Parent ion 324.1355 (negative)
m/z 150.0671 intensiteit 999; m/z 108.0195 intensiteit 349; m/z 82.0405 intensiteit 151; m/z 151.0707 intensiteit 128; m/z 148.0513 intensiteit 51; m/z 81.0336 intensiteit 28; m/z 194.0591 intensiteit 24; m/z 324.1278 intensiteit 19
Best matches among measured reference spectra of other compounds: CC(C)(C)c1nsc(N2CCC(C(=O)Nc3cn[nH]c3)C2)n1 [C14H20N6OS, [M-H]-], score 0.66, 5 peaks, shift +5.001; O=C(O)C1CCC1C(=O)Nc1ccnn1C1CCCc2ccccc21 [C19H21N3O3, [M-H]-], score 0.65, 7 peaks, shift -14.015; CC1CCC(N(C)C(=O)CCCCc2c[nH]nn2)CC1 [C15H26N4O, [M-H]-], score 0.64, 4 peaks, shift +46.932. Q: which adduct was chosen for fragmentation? [M-H]-. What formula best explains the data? C18H19N3O3. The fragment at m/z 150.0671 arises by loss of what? C11H10O2. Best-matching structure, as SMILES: O=C(O)C1CC1C(=O)Nc1ccnn1C1CCCc2ccccc21. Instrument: Bruker timsTOF Pro 2. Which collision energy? 40 eV. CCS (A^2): 187.0.
